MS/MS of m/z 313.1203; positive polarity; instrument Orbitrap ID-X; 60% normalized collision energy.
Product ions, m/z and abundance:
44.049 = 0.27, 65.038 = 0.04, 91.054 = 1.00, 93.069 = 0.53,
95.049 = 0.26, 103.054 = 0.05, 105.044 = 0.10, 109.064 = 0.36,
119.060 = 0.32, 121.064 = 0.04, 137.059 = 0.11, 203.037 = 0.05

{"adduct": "[M+H]+", "formula": "C14H20N2O4S", "smiles": "COc1ccc(C)cc1S(=O)(=O)N(C)CC(=O)NC1CC1", "name": "N-cyclopropyl-2-[[(2-methoxy-5-methylphenyl)sulfonyl](methyl)amino]acetamide"}
